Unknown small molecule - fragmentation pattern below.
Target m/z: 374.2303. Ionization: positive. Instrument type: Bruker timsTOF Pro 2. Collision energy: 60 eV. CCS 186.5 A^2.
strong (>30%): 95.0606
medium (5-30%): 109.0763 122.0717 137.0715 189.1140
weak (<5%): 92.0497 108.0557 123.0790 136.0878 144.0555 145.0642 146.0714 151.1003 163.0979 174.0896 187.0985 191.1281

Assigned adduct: [M+H]+. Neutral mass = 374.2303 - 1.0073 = 373.2230 Da.
Taking C18H27N7O2 from the 39 candidates at 10 ppm (+1.1 ppm error, RDBE 9).
Which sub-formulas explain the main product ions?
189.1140 C10H13N4+, loss of C8H15N3O2
137.0715 C7H9N2O+, loss of C11H19N5O
122.0717 C6H8N3+, loss of C12H20N4O2
109.0763 C6H9N2+, loss of C12H19N5O2
95.0606 C5H7N2+, loss of C13H21N5O2
Putative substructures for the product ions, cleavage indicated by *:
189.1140 *C1CN(c2ccnc(N(C)C)n2)CC1*
137.0715 *C(=O)CCc1nccn1C
122.0717 *c1ccnc(N(C)C)n1
109.0763 *CCc1nccn1C
Output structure c1cn(C)c(CCC(=O)NC2CN(c3ccnc(N(C)C)n3)CC2OC)n1, formula C18H27N7O2.
